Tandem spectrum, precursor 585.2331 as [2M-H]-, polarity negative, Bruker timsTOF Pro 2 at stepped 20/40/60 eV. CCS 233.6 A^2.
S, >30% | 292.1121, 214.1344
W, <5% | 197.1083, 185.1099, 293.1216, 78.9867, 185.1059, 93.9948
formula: C14H19N3O2S
smiles: CS(=O)(=O)N1CCC(Cc2nc3ccccc3[nH]2)CC1
name: 2-[(1-methanesulfonylpiperidin-4-yl)methyl]-1H-1,3-benzodiazole
